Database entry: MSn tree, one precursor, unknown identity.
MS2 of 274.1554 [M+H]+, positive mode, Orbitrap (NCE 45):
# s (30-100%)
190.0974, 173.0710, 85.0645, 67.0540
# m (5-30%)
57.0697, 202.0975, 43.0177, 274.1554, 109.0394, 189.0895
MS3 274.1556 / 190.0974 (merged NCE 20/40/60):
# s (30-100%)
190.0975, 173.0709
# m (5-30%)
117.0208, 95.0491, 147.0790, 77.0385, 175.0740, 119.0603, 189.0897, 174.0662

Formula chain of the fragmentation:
C15H20N3O2+, minus C5H8O gives C10H12N3O+
Q: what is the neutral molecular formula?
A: C15H19N3O2
Q: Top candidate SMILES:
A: COc1ccc2nc(NCC3CCCO3)c(C)nc2c1
